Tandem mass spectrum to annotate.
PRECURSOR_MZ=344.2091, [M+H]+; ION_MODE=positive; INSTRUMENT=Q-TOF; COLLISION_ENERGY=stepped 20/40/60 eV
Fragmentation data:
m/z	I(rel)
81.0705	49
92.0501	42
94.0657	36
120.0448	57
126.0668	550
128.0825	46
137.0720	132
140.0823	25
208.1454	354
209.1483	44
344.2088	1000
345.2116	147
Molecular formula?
C18H25N5O2
Report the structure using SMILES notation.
C1CCC(NC(=O)c2ccnc(C)c2)C(Cc2nn(C)c(=O)n2C)C1
